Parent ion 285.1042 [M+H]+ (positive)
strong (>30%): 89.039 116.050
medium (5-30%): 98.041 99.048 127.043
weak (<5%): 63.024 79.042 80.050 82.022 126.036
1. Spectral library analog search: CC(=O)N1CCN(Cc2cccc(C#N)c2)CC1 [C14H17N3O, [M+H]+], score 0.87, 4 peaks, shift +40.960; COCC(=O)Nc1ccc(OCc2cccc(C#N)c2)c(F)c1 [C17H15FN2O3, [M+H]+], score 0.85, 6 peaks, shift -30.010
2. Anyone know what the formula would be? C16H13FN2O2
3. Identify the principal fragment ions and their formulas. 127.043 C6H6FNO+, 126.036 C6H5FNO+, 99.048 C5H6FN+, 98.041 C5H5FN+
4. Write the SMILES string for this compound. CC(=O)Nc1ccc(OCc2cccc(C#N)c2)c(F)c1
5. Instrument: Bruker timsTOF Pro 2
6. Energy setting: 60 eV
7. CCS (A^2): 157.8
